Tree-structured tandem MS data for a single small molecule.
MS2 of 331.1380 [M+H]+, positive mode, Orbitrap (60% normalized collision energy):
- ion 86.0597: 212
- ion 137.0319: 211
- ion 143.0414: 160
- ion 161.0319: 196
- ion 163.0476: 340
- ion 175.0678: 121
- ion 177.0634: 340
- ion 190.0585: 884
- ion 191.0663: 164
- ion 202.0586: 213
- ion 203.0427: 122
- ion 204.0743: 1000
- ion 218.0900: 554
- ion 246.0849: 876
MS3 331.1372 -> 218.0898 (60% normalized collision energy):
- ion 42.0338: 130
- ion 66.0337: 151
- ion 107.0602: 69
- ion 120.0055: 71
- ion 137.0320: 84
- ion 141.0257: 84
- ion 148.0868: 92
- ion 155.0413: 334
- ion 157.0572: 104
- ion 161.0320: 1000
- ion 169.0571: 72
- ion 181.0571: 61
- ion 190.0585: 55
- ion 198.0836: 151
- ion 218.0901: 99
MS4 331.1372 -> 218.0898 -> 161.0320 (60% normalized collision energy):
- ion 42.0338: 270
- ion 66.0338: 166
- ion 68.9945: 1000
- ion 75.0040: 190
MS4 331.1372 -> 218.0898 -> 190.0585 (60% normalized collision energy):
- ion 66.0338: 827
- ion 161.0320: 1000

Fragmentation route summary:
C14H18F3N4O2+ -(C5H7NO2)-> C9H11F3N3+ -(C3H7N)-> C6H4F3N2+
C14H18F3N4O2+ -(C5H7NO2)-> C9H11F3N3+ -(C2H4)-> C7H7F3N3+
Deduce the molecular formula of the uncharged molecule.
C14H17F3N4O2
Deduced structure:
Cc1nc(N2CCOC(C(=O)NC3CC3)C2)cc(C(F)(F)F)n1
